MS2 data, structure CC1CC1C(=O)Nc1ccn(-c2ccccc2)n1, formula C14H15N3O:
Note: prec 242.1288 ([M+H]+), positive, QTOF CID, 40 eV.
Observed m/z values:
224.1181,0.214
209.0952,0.128
186.0672,0.160
170.0720,0.505
160.0877,1.000
159.0792,0.109
158.0714,0.133
143.0610,0.504
133.0767,0.288
132.0686,0.102
131.0614,0.104
119.0623,0.205
118.0659,0.311
116.0505,0.393
106.0657,0.215
104.0500,0.193
92.0502,0.086
91.0549,0.169
83.0493,0.306
77.0388,0.207
Ion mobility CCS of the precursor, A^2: 157.9
